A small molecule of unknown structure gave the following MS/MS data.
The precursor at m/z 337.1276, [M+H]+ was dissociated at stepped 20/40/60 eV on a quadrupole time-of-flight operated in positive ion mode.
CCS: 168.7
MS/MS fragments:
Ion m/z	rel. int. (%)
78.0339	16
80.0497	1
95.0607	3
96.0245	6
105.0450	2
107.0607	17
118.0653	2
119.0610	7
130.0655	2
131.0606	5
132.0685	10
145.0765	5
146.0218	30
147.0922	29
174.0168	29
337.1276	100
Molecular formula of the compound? C16H15F3N4O
Q: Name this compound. N-[1-(pyridin-2-yl)pyrrolidin-3-yl]-2-(trifluoromethyl)pyridine-3-carboxamide
2D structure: O=C(NC1CCN(c2ccccn2)C1)c1cccnc1C(F)(F)F
